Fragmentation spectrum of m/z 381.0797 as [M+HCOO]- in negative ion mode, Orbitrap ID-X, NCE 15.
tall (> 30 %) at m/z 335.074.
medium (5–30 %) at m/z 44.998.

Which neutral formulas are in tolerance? C15H17ClN4OS (+1.0 ppm), C18H10F2N4O (-2.3 ppm), C13H22ClN2O2PS (-3.9 ppm); 49 CHNOPSFCl formulas within 5 ppm. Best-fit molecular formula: C15H17ClN4OS. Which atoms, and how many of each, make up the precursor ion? C16H18ClN4O3S-. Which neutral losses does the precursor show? CH2O2 (formic acid from the adduct) to 335.074. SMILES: Cc1nnc(N2CC(NC(=O)CCc3cccc(Cl)c3)C2)s1.
